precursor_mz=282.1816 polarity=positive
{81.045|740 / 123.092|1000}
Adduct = [M+H]+
Formula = C14H23N3O3
Smiles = COCC1(C(=O)O)CCCN1Cc1cnn(C(C)C)c1
Instrument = Bruker timsTOF Pro 2
Collision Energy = 20/40/60 eV combined
Ccs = 168.2
